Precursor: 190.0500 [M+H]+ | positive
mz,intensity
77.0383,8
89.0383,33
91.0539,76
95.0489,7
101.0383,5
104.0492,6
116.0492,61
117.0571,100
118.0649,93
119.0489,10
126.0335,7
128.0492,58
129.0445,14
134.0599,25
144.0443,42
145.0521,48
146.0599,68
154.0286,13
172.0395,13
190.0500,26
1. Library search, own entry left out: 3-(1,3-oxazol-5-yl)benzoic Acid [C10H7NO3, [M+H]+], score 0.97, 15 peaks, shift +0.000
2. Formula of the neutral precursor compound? C10H7NO3
3. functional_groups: carboxylic acid; phenol; benzene ring; pyridine
4. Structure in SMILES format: O=C(O)c1ccc(O)c2ncccc12
5. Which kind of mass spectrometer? Orbitrap ID-X
6. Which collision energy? 60% (normalized)
